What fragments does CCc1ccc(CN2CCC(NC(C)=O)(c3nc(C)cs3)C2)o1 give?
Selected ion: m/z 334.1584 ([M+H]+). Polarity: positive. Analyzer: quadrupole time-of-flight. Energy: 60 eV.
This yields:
major, > 30 %: 109.0651 [C7H9O+]. moderate, 5–30 %: 79.0546 [C6H7+]	94.0414	100.0218 [C4H6NS+]. minor, ≤ 5 %: 77.0387 [C6H5+]	81.0703 [C6H9+]	138.0383 [C7H8NS+]	140.0533 [C7H10NS+]	167.0638 [C8H11N2S+].
CCS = 179.9
